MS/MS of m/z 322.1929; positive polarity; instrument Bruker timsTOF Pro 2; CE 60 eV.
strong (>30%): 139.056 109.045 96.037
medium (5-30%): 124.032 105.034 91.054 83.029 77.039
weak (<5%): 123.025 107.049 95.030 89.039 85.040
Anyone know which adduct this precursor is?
[M+H]+
What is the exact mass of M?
321.1853
Which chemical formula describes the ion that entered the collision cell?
C17H25FN3O2+
Assign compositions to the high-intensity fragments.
139.056 C8H8FO+, 109.045 C7H6F+, 105.034 C7H5O+, 96.037 C6H5F+, 95.030 C6H4F+, 91.054 C7H7+, 83.029 C5H4F+, 77.039 C6H5+
What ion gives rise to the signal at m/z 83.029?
C5H4F+
Which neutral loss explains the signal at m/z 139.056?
C9H17N3O
Which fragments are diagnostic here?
109.045 = fluorobenzyl; 91.054 = benzyl/tropylium; 77.039 = phenyl
Write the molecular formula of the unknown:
C17H24FN3O2
rdbe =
7
Which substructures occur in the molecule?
methoxy, tertiary amine, urea, benzene ring, piperidine, aryl fluoride
Structure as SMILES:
COc1cccc(CN2CCC3C(C2)NC(=O)N3C(C)C)c1F
